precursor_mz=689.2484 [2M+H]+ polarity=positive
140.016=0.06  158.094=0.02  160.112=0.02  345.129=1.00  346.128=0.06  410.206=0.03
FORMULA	C18H20N2O3S
SMILES	Cc1nc(C)c(C(=O)N2CCC(C(=O)O)(c3ccccc3)CC2)s1
INSTRUMENT	Bruker timsTOF Pro 2
COLLISION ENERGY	60 eV
CCS	267.3
